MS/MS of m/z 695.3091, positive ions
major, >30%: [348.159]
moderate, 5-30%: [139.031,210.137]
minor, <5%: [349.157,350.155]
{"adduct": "[2M+H]+", "formula": "C17H22ClN5O", "fragments": "348.159 C17H23ClN5O+; 139.031 C8H8Cl+", "smiles": "CNC(=O)c1nc(C2CCN(C(C)c3ccccc3Cl)CC2)n[nH]1", "instrument": "Bruker timsTOF Pro 2", "collision_energy": "40 eV", "ccs": "268.9"}
